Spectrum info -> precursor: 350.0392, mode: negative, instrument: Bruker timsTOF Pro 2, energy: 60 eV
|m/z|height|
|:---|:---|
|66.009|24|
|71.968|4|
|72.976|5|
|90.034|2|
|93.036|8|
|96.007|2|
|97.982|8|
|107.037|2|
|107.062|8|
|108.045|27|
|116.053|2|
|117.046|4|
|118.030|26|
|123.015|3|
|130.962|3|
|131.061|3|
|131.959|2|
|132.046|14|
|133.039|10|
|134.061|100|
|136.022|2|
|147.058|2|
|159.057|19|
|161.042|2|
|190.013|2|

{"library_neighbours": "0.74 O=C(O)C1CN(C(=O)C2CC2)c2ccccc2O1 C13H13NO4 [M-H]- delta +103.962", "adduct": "[M-H]-", "formula": "C13H13N5O3S2", "smiles": "NC(=O)C1CN(C(=O)CSc2nnc(N)s2)c2ccccc2O1"}
